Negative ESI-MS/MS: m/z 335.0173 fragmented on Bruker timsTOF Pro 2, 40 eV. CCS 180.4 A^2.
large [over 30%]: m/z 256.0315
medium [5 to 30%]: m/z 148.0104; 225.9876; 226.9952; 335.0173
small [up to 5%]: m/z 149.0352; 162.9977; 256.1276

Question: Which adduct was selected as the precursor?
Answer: [M-H]-
Question: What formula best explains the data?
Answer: C14H12N2O4S2
Question: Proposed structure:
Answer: Cc1ccc(C(=O)Nc2nc3ccc(S(C)(=O)=O)cc3s2)o1
